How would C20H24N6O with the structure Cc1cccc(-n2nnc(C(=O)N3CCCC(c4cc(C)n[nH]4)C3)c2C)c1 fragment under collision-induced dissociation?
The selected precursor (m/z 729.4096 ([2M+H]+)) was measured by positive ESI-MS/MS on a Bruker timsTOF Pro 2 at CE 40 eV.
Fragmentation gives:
# large (above 30% of base peak)
365.2089
# medium (5-30%)
164.1194	166.1339	172.0755	230.1292	337.2020
# small (below 5%)
144.0793	190.0978	192.1113	309.2109	320.1750
